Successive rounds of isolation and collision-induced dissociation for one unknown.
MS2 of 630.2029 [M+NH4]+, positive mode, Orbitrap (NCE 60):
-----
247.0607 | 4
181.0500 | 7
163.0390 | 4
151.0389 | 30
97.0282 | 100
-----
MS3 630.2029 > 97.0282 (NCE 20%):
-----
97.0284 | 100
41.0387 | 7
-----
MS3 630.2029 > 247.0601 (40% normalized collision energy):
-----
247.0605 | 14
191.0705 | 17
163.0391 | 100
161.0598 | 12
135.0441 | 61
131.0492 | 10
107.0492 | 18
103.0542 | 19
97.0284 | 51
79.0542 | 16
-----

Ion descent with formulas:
C27H36NO16+ -(C22H31NO14)-> C5H5O2+
C27H36NO16+ -(C14H25NO11)-> C13H11O5+
Question: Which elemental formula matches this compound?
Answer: C27H32O16
Question: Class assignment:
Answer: Tannins / Hydrolyzable tannins
Question: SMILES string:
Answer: O(CC1(O)COC(OC2C(Oc3ccc(C(=O)O)cc3OC)OC(CO)C(O)C2O)C1O)C(=O)c1ccc(O)c(OC)c1
